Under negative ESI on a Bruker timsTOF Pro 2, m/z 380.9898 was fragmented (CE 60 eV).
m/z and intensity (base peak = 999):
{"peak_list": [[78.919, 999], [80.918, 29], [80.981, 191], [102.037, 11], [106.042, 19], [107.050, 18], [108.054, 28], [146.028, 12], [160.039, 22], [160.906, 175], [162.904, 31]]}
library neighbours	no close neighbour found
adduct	[M-H]-
formula	C15H15BrN2O3S
precursor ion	C15H14BrN2O3S-
smiles	N(CC(=O)NCc1cccc(OC)c1)C(=O)c1ccc(Br)s1
name	2-[(5-bromothiophen-2-yl)formamido]-N-[(3-methoxyphenyl)methyl]acetamide
